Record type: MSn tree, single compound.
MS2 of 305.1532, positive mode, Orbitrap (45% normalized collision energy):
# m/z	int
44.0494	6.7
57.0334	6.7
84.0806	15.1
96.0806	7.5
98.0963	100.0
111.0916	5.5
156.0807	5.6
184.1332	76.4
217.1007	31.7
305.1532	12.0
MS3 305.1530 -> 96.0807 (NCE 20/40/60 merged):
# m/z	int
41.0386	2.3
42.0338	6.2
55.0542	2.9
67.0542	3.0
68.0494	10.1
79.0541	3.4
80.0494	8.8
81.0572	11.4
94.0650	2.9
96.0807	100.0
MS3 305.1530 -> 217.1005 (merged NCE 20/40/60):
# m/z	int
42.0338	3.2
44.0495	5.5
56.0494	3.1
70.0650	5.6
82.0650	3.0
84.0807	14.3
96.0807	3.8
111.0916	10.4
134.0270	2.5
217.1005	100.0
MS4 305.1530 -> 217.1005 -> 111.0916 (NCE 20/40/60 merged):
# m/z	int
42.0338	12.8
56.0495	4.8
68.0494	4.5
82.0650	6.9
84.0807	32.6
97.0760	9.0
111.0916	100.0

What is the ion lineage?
C13H25N2O4S+ -(C7H15NO4S)-> C6H10N+
C13H25N2O4S+ -(C4H8O2)-> C9H17N2O2S+ -(C3H6O2S)-> C6H11N2+
ADDUCT	[M+H]+
FORMULA	C13H24N2O4S
SMILES	O=S(=O)(NC1CCCN(CC2COCCO2)C1)C1CC1
